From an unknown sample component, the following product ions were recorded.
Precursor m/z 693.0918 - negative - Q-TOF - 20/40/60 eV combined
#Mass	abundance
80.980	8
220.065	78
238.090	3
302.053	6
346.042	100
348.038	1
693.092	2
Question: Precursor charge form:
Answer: [2M-H]-
Question: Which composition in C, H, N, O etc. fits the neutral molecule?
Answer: C13H17NO6S2
Question: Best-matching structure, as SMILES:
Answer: O1CCC2(CC1)CN(S(=O)(=O)c1cc(C(=O)O)cs1)CCO2
